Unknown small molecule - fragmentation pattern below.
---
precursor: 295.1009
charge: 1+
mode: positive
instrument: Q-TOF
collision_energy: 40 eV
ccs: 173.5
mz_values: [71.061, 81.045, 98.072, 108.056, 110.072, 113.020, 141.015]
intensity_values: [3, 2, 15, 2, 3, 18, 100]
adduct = [M+H]+
neutral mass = 294.0928
precursor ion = C13H13F2N4O2+
fragments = 141.015 C7H3F2O+; 113.020 C6H3F2+; 110.072 C5H8N3+; 98.072 C4H8N3+
formula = C13H12F2N4O2
rdbe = 9
groups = amide; benzene ring; pyrazole; aryl fluoride
smiles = c1c(F)cc(F)cc1C(=O)NCC(=O)Nc1cnn(C)c1
